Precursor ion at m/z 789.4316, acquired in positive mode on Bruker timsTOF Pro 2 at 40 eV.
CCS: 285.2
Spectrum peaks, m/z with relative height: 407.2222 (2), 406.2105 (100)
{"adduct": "[2M+Na]+", "formula": "C22H29N3O3", "precursor_ion": "C44H58N6NaO6+", "rdbe": "10"}
